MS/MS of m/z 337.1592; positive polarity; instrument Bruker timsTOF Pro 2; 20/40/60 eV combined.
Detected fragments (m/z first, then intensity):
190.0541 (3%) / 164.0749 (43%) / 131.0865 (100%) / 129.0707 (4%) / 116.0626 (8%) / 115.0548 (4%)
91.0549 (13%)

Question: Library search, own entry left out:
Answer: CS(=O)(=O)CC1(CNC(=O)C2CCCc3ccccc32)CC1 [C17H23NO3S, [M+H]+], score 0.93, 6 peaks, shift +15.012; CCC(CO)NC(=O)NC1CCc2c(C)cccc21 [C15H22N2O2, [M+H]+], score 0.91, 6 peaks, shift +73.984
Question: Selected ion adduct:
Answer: [M+H]+
Question: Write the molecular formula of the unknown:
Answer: C17H24N2O3S
Question: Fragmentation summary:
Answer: 190.0541 C7H12NO3S+, 164.0749 C6H14NO2S+, 131.0865 C10H11+, 129.0707 C10H9+, 116.0626 C9H8+, 115.0548 C9H7+, 91.0549 C7H7+
Question: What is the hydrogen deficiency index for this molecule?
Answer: 7
Question: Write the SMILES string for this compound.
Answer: C1(C)C(C)N(C(=O)NCc2ccc3c(c2)CCC3)CCS1(=O)=O
